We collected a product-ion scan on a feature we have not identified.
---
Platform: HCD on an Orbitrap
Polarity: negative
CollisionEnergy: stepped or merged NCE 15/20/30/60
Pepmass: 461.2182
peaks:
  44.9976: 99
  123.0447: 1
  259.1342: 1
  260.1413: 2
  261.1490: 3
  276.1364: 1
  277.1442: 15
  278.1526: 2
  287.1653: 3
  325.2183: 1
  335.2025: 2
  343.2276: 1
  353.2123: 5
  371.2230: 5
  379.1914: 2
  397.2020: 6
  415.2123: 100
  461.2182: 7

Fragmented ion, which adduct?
[M+HCOO]-
Monoisotopic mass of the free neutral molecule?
416.2199
Fragment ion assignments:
415.2123 C24H31O6-, 397.2020 C24H29O5-, 277.1442 C16H21O4-
Losses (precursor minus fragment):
CH2O2 (formic acid from the adduct) to 415.2123
Elemental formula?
C24H32O6
Molecule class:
Steroids and steroid derivatives
Natural-product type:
Terpenoids > Steroids
Write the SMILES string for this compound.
CC12CCC(O)CC1CCC1C2C(=O)C(O)C2(C)C(c3ccc(=O)oc3)CCC12O
